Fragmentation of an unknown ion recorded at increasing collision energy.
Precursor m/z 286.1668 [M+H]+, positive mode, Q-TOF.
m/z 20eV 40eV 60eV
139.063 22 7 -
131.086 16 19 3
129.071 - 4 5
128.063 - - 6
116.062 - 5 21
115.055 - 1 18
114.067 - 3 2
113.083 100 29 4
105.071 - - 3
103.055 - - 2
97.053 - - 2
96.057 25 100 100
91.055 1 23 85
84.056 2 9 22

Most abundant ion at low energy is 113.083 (C4H9N4+); at high energy it is 96.057 (C4H6N3+).
- Molecular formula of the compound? C15H19N5O
- In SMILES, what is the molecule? Cc1n[nH]c(CNC(=O)NCC2CC2c2ccccc2)n1
